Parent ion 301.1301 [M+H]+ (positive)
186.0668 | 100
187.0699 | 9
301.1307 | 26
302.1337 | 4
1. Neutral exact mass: 300.1222
2. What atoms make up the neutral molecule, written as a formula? C15H16N4O3
3. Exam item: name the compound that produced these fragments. 1-[4-(5-methyl-4H-1,2,4-triazol-3-yl)benzoyl]pyrrolidine-3-carboxylic acid
4. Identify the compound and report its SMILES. c1cc(C(=O)N2CCC(C(=O)O)C2)ccc1-c1nnc(C)[nH]1
5. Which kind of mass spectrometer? Bruker timsTOF Pro 2
6. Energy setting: 20 eV
7. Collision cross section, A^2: 172.4
